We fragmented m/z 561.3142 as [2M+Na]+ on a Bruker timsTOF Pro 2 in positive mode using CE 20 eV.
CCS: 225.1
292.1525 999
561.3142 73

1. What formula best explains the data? C14H23NO4
2. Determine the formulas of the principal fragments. 292.1525 C14H23NNaO4+
